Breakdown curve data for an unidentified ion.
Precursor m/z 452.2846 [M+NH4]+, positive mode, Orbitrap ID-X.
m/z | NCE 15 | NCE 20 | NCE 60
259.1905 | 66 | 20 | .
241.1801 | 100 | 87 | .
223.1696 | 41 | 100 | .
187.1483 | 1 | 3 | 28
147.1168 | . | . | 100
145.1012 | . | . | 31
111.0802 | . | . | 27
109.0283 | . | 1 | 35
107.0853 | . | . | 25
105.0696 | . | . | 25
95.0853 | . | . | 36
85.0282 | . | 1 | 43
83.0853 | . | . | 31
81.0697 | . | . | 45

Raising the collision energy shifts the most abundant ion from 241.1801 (C14H25O3+) to 147.1168 (C11H15+).
{"fragments": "259.1905 C14H27O4+, 241.1801 C14H25O3+, 223.1696 C14H23O2+, 187.1483 C14H19+, 147.1168 C11H15+, 145.1012 C11H13+, 111.0802 C7H11O+, 109.0283 C6H5O2+", "formula": "C21H38O9", "class": "Fatty acyl glycosides", "name": "13-oxo-7-[3,4,5-trihydroxy-6-(methoxymethyl)oxan-2-yl]oxytetradecanoic acid", "smiles": "COCC1OC(OC(CCCCCC(C)=O)CCCCCC(=O)O)C(O)C(O)C1O"}
